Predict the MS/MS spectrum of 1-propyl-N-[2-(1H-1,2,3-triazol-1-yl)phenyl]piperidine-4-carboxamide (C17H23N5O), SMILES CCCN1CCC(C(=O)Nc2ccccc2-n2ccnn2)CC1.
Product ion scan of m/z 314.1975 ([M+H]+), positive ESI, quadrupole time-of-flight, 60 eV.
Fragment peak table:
++ (5 to 30%): [82.0657, 108.0807, 126.1279, 133.0766]
+++ (over 30%): [77.0386, 84.0804, 93.0573, 94.0653]
